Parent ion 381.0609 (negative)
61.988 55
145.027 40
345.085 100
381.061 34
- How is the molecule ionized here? [M+Cl]-
- Formula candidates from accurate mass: C16H18N4OS2 (-2.0 ppm), C16H10N8O2 (-3.4 ppm), C18H13F3N2O2 (-4.1 ppm), C13H19N2O7P (-4.3 ppm); 51 CHNOPSFCl formulas within 5 ppm
- Provide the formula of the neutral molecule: C18H13F3N2O2
- What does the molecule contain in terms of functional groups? amide, benzene ring, pyridine, furan, trifluoromethyl
- Give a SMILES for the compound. O=C(NCc1ccc(-c2ccco2)nc1)c1cccc(C(F)(F)F)c1
- Which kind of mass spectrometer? Orbitrap ID-X
- Collision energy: stepped or merged NCE 15/20/60
